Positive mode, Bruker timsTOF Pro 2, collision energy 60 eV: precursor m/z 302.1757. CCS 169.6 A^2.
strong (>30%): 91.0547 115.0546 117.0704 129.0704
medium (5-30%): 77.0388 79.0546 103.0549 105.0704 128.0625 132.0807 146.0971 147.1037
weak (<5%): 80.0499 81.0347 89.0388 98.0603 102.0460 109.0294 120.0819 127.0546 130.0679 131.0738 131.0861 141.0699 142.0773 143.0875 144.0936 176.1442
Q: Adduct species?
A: [M+H]+
Q: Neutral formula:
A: C18H23NO3
Q: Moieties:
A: lactone, amide, benzene ring
Q: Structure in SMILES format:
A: CC(C)(c1ccccc1)C1(NC(=O)CC2COC(=O)C2)CC1
